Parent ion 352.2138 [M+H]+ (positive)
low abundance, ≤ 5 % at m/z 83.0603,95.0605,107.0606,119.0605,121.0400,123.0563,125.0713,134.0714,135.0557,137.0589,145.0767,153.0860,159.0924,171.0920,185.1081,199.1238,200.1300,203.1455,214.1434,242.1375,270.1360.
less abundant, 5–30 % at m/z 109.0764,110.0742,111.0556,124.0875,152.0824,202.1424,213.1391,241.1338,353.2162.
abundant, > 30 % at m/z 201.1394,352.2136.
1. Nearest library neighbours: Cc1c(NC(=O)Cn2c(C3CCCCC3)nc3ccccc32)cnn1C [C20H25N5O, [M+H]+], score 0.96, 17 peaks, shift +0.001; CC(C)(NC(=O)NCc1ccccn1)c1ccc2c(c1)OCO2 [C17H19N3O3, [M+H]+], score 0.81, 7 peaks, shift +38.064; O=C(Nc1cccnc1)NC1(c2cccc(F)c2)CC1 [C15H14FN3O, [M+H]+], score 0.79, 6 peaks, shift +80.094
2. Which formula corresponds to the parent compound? C20H25N5O
3. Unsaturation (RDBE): 11
4. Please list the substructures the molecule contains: amide; benzene ring; imidazole; pyrazole
5. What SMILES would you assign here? Cc1nn(C)cc1NC(=O)Cn1c(C2CCCCC2)nc2ccccc21
6. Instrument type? Bruker timsTOF Pro 2
7. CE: 40 eV
8. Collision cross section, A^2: 189.2
